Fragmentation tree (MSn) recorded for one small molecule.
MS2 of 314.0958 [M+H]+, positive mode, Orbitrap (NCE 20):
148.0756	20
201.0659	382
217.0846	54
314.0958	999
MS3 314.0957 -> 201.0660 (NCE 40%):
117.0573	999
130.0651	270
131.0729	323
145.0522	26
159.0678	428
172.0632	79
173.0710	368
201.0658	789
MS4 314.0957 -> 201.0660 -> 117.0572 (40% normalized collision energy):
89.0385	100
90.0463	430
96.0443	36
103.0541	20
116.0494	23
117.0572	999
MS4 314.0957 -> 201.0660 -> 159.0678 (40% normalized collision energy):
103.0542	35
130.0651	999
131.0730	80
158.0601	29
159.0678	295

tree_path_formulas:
C16H16N3O2S+ -(C5H7NS)-> C11H9N2O2+ -(C3H2NO2)-> C8H7N+
C16H16N3O2S+ -(C5H7NS)-> C11H9N2O2+ -(CNO)-> C10H9NO+
1. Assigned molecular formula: C16H15N3O2S
2. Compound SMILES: N(Cc1cccs1)C(=O)NCc1ccnc(-c2ccco2)c1
